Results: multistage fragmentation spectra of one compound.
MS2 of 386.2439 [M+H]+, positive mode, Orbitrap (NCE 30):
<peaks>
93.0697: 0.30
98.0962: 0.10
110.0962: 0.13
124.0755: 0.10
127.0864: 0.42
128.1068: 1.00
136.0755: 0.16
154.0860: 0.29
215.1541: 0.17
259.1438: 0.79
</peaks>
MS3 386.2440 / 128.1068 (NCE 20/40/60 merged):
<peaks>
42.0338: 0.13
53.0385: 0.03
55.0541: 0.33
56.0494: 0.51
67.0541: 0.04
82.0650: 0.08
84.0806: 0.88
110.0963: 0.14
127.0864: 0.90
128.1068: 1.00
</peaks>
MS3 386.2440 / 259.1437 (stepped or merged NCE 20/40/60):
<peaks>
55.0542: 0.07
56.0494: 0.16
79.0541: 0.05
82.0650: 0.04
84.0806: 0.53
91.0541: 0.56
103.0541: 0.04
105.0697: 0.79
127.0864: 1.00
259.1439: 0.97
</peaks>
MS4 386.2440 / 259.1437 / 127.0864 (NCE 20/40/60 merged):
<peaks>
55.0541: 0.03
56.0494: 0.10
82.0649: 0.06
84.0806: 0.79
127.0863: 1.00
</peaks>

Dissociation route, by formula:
C22H32N3O3+, minus C15H18N2O2 gives C7H14NO+
C22H32N3O3+, minus C7H13NO gives C15H19N2O2+, minus C9H8O gives C6H11N2O+
{"formula": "C22H31N3O3", "smiles": "O=C(CCc1ccccc1)N1CCC(NC(=O)N2CCC3(CCO3)CC2)CC1", "name": "N-[1-(3-phenylpropanoyl)piperidin-4-yl]-1-oxa-7-azaspiro[3.5]nonane-7-carboxamide"}
